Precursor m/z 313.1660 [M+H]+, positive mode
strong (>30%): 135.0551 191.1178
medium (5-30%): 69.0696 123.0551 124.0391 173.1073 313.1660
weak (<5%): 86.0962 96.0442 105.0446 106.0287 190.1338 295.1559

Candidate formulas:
C17H20N4O2 (+0.3 ppm), C9H24N6O4S (+2.4 ppm), C12H20F4N4O (+4.5 ppm), C15H25N2O3P (-5.0 ppm); 16 CHNOPSFCl formulas within 5 ppm
Elemental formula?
C17H20N4O2
Substructure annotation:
amide, pyridine
Translate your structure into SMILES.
O=C(NCCCCCNC(=O)c1ccccn1)c1ccccn1
MS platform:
Orbitrap ID-X
Which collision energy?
30% (normalized)
